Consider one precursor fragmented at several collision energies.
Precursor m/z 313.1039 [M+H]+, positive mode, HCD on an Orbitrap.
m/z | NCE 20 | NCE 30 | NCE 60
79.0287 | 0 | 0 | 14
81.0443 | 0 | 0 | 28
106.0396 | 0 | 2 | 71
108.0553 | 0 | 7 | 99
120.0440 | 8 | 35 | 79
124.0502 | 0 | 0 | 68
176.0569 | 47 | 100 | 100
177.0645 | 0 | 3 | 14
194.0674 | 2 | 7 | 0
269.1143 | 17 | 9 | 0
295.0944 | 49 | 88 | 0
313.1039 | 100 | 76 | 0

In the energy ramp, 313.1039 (C14H13N6O3+) starts as the base peak and 176.0569 (C7H6N5O+) ends as it.
{"fragments": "295.0944 C14H11N6O2+; 269.1143 C13H13N6O+; 177.0645 C7H7N5O+; 176.0569 C7H6N5O+; 120.0440 C7H6NO+", "formula": "C14H12N6O3", "class": "Organoheterocyclic compounds / Pteridines and derivatives", "smiles": "Nc1nc(=O)c2nc(CNc3ccc(C(=O)O)cc3)cnc2[nH]1", "name": "4-[(2-amino-4-hydroxypteridin-6-yl)methylamino]benzoic acid"}
